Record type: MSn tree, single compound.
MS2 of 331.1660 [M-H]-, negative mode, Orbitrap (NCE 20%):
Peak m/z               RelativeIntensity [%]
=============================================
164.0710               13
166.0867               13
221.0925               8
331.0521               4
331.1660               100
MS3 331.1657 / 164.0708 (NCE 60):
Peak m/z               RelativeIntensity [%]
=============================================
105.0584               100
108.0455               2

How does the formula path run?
C18H23N2O4-, minus C9H13NO2 gives C9H10NO2-
1. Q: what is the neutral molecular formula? C18H24N2O4
2. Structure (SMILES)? COC(=O)c1ccc(NC(=O)CNC(=O)C2CCCCC2)c(C)c1
